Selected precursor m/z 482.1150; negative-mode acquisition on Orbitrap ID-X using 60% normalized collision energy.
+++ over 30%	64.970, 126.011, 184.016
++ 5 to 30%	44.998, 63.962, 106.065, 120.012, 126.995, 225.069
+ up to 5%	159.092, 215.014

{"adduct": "[M+HCOO]-", "neutral_mass": "437.1176", "precursor_ion": "C21H25ClN3O6S-", "fragments": "126.995 C6H4ClO-, 64.970 HO2S-, 63.962 O2S-", "formula": "C20H24ClN3O4S", "rdbe": "10", "groups": "amide, aniline nitrogen, sulfonamide, benzene ring, piperazine, aryl chloride", "smiles": "O=C(COc1ccc(Cl)cc1)NCCS(=O)(=O)N1CCN(c2ccccc2)CC1"}
